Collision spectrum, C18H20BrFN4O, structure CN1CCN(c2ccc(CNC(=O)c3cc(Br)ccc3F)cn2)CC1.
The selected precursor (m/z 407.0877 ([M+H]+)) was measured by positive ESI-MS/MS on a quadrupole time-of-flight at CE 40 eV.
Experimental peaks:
84.081 4, 106.065 4, 133.076 24,
149.095 4, 190.134 9, 350.030 100,
376.046 7
CCS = 195.6
